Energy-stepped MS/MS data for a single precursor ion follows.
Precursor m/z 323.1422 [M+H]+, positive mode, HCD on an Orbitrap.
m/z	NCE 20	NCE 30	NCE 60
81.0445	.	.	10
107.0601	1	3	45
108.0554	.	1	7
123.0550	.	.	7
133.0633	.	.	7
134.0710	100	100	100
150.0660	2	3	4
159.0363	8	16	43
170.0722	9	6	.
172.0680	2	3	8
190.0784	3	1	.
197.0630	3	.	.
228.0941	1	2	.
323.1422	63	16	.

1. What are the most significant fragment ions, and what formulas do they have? 159.0363 C6H5F2N2O+; 134.0710 C7H8N3+; 107.0601 C6H7N2+; 81.0445 C4H5N2+
2. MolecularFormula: C14H16F2N6O
3. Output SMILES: c1(C(F)F)nn(C)cc1C(=O)N(C)C1CN(c2cnccn2)C1
